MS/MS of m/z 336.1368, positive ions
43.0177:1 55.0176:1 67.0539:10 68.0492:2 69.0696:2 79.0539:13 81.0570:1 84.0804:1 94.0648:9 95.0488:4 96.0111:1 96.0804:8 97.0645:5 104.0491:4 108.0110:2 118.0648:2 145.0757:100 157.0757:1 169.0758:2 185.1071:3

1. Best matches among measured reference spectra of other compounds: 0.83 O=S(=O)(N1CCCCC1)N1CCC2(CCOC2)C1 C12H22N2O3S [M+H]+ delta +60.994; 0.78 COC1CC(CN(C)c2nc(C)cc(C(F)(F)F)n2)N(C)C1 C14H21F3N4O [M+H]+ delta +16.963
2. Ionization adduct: [M+H]+
3. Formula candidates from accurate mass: C9H24ClFN5O3P (+1.8 ppm), C16H21N3O3S (-2.5 ppm), C14H15F2N7O (-3.3 ppm), C13H23Cl2N5O (+4.6 ppm); 31 CHNOPSFCl formulas within 5 ppm
4. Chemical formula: C16H21N3O3S
5. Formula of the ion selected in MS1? C16H22N3O3S+
6. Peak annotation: 145.0757 C9H9N2+, 96.0804 C6H10N+, 94.0648 C6H8N+, 79.0539 C6H7+, 67.0539 C5H7+
7. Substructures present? alcohol; sulfonamide; benzene ring; imidazole
8. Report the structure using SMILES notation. CS(=O)(=O)NC1CC(Cn2ccnc2-c2ccccc2)CC1O
9. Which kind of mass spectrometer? Orbitrap ID-X
10. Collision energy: NCE 60%
